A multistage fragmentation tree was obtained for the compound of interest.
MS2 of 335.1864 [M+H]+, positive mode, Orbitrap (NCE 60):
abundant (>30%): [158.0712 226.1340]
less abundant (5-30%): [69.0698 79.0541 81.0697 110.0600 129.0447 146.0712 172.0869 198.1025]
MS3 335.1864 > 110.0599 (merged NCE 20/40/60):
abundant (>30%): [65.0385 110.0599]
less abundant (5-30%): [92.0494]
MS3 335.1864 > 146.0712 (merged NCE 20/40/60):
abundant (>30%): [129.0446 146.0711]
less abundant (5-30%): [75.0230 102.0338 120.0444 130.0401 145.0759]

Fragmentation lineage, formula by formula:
C20H23N4O+ -(C14H15N3)-> C6H8NO+
C20H23N4O+ -(C12H15NO)-> C8H8N3+
- What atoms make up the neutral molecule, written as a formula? C20H22N4O
- Tentative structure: Cc1cccnc1OCC1CCN(c2ncnc3ccccc23)CC1
